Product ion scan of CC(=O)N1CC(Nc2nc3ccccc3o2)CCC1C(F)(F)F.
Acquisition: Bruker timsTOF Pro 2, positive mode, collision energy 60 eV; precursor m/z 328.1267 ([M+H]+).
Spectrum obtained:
+++ (> 30 %): 135.056 [C7H7N2O+] / 152.069 [C6H9F3N+]
++ (5–30 %): 77.020 [C3H3F2+] / 85.045 / 98.022 [C2H3F3N+] / 105.051 [C5H7F2+] / 110.022 [C3H3F3N+] / 112.056 / 124.037 [C4H5F3N+] / 132.062 [C6H8F2N+]
+ (≤ 5 %): 91.036 [C4H5F2+] / 92.050 / 93.034 [C6H5O+] / 104.031 [C4H4F2N+]
